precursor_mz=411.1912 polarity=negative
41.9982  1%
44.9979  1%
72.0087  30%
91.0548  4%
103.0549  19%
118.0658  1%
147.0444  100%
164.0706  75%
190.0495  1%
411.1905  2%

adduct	[M-H]-
formula	C23H28N2O5
fragments	164.0706 C9H10NO2-; 147.0444 C9H7O2-; 103.0549 C8H7-; 91.0548 C7H7-; 72.0087 C2H2NO2-
smiles	COc1ccc(C2(CNC(=O)NC(Cc3ccccc3)C(=O)O)CCOCC2)cc1
instrument	Orbitrap ID-X, MSn scans merged into one pseudo-MS2
collision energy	NCE 15/20/30/40/60 merged
